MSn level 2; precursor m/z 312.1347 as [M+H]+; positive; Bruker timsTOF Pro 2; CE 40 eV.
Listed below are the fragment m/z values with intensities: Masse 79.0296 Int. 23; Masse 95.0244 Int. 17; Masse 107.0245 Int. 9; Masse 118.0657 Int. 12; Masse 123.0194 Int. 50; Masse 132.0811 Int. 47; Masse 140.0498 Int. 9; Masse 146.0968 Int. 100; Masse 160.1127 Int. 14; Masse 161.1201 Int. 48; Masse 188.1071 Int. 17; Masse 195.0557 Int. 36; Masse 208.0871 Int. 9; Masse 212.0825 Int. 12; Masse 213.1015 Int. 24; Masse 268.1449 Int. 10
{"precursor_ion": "C17H18N3O3+", "formula": "C17H17N3O3", "rdbe": "11", "smiles": "CC1CCCN(C(=O)c2cnc(C(=O)O)cn2)c2ccccc21"}
